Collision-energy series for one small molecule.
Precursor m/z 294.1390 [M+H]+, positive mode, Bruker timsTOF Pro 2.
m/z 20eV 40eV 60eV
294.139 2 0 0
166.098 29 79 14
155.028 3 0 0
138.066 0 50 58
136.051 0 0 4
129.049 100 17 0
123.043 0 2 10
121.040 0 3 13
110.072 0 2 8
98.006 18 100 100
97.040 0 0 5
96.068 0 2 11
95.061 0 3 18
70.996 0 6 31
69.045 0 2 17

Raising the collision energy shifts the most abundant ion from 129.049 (C5H9N2S+) to 98.006 (C4H4NS+).
{"fragments": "166.098 C8H12N3O+, 138.066 C6H8N3O+, 129.049 C5H9N2S+, 121.040 C6H5N2O+, 98.006 C4H4NS+, 96.068 C5H8N2+, 95.061 C5H7N2+, 69.045 C3H5N2+", "formula": "C13H19N5OS", "smiles": "CCn1nc(C)c(NC(=O)N(C)Cc2cscn2)c1C"}
